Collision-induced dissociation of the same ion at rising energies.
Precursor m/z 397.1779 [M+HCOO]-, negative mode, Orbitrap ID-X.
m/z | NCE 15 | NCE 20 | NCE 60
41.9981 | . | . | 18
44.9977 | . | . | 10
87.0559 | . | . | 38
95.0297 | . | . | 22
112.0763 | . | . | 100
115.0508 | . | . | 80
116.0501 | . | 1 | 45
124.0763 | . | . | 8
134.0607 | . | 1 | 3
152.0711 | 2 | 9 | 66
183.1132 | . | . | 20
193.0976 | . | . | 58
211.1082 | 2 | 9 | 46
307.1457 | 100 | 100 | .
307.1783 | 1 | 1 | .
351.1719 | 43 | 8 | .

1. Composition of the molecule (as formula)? C18H25FN2O4
2. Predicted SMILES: CC(O)C(NC(=O)C1CCCC1)C(=O)NCC(O)c1ccccc1F
